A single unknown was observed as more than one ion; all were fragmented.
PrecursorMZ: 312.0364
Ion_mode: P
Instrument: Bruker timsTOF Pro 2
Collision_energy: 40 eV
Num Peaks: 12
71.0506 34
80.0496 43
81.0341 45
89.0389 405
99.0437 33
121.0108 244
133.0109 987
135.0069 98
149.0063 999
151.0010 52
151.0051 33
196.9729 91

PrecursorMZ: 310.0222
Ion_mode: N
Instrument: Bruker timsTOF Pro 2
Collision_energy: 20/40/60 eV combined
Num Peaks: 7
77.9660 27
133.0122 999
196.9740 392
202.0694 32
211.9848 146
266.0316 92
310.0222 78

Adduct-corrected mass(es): 311.0291 from 312.0364 as [M+H]+; 311.0295 from 310.0222 as [M-H]-.
1. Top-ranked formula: C13H13NO4S2
2. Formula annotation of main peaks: from the [M-H]- precursor, 266.0316 C12H12NO2S2-; 211.9848 C8H6NO2S2-; 196.9740 C8H5O2S2-; 133.0122 C8H5S-
3. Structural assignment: O=C(O)C1CC(NS(=O)(=O)c2csc3ccccc23)C1
